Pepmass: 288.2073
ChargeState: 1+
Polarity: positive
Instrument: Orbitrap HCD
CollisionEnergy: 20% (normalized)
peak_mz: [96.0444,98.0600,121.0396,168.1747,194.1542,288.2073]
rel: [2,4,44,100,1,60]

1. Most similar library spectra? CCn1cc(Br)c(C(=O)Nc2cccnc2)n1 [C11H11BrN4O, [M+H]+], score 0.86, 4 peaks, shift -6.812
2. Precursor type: [M+H]+
3. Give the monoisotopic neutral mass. 287.1998
4. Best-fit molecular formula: C17H25N3O
5. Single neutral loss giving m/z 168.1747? C6H4N2O
6. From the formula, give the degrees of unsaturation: 7
7. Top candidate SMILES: O=C(Nc1ccncc1)N1CCCC1CC1CCCCC1
